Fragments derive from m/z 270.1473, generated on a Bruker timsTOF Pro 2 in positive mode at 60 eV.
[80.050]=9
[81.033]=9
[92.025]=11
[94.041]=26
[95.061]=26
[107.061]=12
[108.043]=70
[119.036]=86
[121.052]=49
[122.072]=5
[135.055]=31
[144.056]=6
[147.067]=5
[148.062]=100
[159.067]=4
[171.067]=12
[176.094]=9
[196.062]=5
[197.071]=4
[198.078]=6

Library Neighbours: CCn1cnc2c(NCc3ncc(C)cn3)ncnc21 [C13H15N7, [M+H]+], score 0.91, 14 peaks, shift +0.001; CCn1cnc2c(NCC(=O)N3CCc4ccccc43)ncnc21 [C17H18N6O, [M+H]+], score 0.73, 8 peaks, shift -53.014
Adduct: [M+H]+
Formula: C13H15N7
Smiles: CCn1cnc2c(NCc3nccc(C)n3)ncnc21
